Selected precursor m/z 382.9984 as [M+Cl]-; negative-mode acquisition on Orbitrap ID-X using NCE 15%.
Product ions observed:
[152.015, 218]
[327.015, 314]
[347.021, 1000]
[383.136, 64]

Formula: C14H9ClF4N2O2
Precursor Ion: C14H9Cl2F4N2O2-
Fragments: 347.021 C14H8ClF4N2O2-; 327.015 C14H7ClF3N2O2-
Smiles: O=C(Nc1ccc(Cl)c(C(F)(F)F)c1)Nc1ccc(O)cc1F
